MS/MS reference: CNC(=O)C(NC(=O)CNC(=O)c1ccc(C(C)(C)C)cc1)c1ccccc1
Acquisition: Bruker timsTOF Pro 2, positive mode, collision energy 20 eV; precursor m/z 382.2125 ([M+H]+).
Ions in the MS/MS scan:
Product m/z:
165.1031; 148.0764; 106.0655; 218.1185; 161.0969; 120.0811
INTENSITY:
100; 23; 21; 21; 13; 8
label:
C9H13N2O+; C9H10NO+; C7H8N+; C13H16NO2+; C11H13O+; C8H10N+
Collision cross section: 204.1
